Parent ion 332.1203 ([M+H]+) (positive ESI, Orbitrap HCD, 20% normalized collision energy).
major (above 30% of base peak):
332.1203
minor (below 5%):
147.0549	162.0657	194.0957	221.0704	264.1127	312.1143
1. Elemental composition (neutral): C17H15F2N3O2
2. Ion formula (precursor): C17H16F2N3O2+
3. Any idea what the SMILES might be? CC(NC(=O)c1ccc2cncn2c1)c1cccc(OC(F)F)c1
